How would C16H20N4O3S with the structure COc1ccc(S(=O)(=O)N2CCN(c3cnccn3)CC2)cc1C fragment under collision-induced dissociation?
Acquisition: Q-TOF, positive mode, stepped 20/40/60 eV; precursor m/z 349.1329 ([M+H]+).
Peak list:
above 30% of base peak | 185.0273 [C8H9O3S+]; 349.1333 [C16H21N4O3S+]
5-30% | 68.0497 [C4H6N+]; 91.0549 [C7H7+]; 96.0562 [C4H6N3+]; 109.0643 [C7H9O+]; 121.0656 [C8H9O+]; 122.0718 [C6H8N3+]; 123.0795 [C8H11O+]; 136.0877 [C7H10N3+]; 137.0606; 163.0986 [C8H11N4+]
